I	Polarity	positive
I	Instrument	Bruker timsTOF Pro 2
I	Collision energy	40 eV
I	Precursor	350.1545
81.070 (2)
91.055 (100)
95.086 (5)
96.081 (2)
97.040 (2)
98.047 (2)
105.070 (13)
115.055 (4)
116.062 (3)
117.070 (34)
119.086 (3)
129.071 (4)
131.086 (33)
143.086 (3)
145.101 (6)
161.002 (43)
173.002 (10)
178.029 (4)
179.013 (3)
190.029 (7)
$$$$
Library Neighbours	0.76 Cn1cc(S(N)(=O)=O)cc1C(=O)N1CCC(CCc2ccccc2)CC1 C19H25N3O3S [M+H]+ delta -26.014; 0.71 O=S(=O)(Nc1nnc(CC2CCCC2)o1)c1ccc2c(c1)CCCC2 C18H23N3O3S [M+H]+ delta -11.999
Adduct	[M+H]+
Candidate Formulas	C17H23N3O3S (+3.5 ppm), C13H23N3O8 (-3.7 ppm), C12H21F2N7OS (-6.9 ppm); 58 CHNOPSFCl formulas within 10 ppm
Formula	C17H23N3O3S
Groups	sulfonamide; benzene ring; pyrrolidine
Smiles	CCC1(Cc2ccccc2)CCCN1S(=O)(=O)c1c(N)noc1C
Name	4-[(2-benzyl-2-ethylpyrrolidin-1-yl)sulfonyl]-5-methyl-1,2-oxazol-3-amine
